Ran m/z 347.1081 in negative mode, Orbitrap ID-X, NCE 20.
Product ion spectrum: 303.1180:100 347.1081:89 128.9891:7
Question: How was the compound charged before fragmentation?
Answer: [M-H]-
Question: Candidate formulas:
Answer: C12H23F3N2O2S2 (+0.2 ppm), C17H20N2O4S (+2.9 ppm), C14H19ClF2N4O2 (-3.1 ppm); 46 CHNOPSFCl formulas within 5 ppm
Question: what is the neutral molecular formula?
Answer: C17H20N2O4S
Question: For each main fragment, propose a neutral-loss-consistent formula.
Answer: 303.1180 C16H19N2O2S-, 128.9891 C4H3NO2S-
Question: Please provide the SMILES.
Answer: CC(C1CC1)N(Cc1ccccc1)S(=O)(=O)c1c[nH]c(C(=O)O)c1
